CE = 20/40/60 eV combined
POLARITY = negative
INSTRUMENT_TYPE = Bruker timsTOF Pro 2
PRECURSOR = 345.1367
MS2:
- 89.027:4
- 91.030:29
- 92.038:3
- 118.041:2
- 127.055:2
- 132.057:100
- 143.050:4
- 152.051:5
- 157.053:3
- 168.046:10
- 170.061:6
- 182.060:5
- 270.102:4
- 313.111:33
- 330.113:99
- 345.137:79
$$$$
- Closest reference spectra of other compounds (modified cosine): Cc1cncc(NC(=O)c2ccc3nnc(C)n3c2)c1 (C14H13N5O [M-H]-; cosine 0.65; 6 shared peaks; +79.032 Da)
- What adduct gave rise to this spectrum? [M-H]-
- What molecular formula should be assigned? C20H18N4O2
- Precursor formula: C20H17N4O2-
- Exercise: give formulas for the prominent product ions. 330.113 C19H14N4O2-; 313.111 C19H13N4O-; 132.057 C7H6N3-
- Please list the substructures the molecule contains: amide, methoxy, benzene ring, pyridine
- Deduced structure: COc1ccc2ccccc2c1CNC(=O)c1ccc2nnc(C)n2c1
